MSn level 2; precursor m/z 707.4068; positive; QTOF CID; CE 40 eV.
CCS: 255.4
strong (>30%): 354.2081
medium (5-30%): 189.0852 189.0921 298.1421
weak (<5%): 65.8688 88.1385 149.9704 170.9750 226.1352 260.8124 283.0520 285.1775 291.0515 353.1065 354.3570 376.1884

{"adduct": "[2M+H]+", "formula": "C22H27NO3", "smiles": "CC(C)(C)c1ccc(O)c(NC(=O)c2cccc(C3CCCOC3)c2)c1"}
